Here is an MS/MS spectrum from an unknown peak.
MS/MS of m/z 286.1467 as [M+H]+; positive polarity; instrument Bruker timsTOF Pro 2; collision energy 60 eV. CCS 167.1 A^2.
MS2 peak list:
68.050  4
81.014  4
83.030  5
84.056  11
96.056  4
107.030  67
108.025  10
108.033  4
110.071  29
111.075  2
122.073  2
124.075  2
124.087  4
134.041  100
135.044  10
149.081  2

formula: C15H16FN5
rdbe: 10
smiles: Cc1nc(C2CCN(Cc3cc(C#N)ccc3F)C2)n[nH]1
